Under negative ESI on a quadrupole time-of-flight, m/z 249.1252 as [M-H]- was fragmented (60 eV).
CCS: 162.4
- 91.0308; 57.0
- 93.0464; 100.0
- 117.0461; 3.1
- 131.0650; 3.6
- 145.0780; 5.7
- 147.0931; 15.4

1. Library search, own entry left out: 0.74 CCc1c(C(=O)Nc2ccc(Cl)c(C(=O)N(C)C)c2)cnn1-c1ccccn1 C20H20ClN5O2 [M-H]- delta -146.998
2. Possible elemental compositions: C13H18N2O3 (+2.9 ppm), C11H20F2N2S (+3.8 ppm), C8H19ClN6O (+6.4 ppm), C7H19N6O2P (+7.1 ppm), C13H21ClF2 (+10.0 ppm); 10 CHNOPSFCl formulas within 10 ppm
3. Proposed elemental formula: C13H18N2O3
4. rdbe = 6
5. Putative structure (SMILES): O=C(O)c1cccc(NCC2(CCO)CCC2)n1
